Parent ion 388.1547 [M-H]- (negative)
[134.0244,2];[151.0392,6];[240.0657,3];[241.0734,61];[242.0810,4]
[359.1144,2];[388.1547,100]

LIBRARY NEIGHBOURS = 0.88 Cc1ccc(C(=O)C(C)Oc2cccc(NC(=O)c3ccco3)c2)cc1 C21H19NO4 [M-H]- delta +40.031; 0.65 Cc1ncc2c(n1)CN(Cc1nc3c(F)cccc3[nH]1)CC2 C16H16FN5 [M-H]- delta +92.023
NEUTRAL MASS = 389.1627
CANDIDATE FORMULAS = C19H24ClN5O2 (+0.3 ppm), C24H23NO4 (-1.9 ppm), C14H27ClF3N5S (-2.1 ppm), C15H22F3N7S (+2.6 ppm), C17H29ClN3O3P (-3.9 ppm); 49 CHNOPSFCl formulas within 5 ppm
FORMULA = C24H23NO4
FRAGMENTS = 242.0810 C14H12NO3-, 241.0734 C14H11NO3-
SMILES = CCC(Oc1cccc(NC(=O)c2cccc(OC)c2)c1)C(=O)c1ccccc1
INSTRUMENT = Orbitrap ID-X
COLLISION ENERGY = NCE 20%
